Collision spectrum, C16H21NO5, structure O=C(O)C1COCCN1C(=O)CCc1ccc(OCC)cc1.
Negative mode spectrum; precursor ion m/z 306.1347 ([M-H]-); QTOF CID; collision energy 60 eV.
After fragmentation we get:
[92.0272,0.072] C6H4O-
[93.0364,0.032] C6H5O-
[117.0348,1.000] C8H5O-
[119.0504,0.818] C8H7O-
[120.0590,0.137] C8H8O-
[130.0504,0.221] C5H8NO3-
[145.0299,0.140] C9H5O2-
[146.0385,0.026] C9H6O2-
[193.0888,0.034]
CCS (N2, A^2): 181.1
